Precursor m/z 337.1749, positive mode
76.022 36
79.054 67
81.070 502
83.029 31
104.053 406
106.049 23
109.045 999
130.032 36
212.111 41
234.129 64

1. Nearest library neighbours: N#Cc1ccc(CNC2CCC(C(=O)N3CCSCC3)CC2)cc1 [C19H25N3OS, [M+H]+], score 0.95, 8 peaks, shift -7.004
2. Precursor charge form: [M+H]+
3. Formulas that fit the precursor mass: C18H25FN2OS (+1.4 ppm), C17H27ClF2O2 (+2.6 ppm), C18H28N2S2 (-5.3 ppm), C9H24F3N6O2P (+7.7 ppm), C15H29FN2OS2 (-8.7 ppm); 41 CHNOPSFCl formulas within 10 ppm
4. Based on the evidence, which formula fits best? C18H25FN2OS
5. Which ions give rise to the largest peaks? 234.129 C14H17FNO+, 109.045 C7H6F+, 104.053 C4H10NS+, 81.070 C6H9+, 79.054 C6H7+
6. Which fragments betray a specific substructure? 109.045 = fluorobenzyl
7. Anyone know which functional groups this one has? amide, secondary amine, thioether, benzene ring, aryl fluoride
8. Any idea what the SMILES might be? O=C(C1CCC(NCc2cccc(F)c2)CC1)N1CCSCC1
9. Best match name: N-[(3-fluorophenyl)methyl]-4-(thiomorpholine-4-carbonyl)cyclohexan-1-amine
10. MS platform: Bruker timsTOF Pro 2
11. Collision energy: 40 eV
12. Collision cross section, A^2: 182.1
